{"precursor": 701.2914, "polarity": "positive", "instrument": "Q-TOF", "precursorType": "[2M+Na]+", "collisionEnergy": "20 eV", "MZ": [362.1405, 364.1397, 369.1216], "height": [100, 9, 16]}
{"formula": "C17H25NO4S", "precursor_ion": "C34H50N2NaO8S2+", "fragments": "362.1405 C17H25NNaO4S+"}
